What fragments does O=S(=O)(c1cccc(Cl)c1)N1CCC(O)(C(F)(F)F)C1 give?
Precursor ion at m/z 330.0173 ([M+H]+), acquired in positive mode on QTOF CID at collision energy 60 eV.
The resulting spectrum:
74.0151 / 11.8 "C6H2+"
75.0228 / 39.3 "C6H3+"
84.9836 / 2.1
92.0301 / 2.9
98.9848 / 2.1
110.9998 / 100.0 "C6H4Cl+"
116.0310 / 4.9 "C5H4F2N+"
136.0365 / 3.7 "C5H5F3N+"
136.0417 / 2.1
139.0060 / 2.1
Ion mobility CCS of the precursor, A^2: 161.9
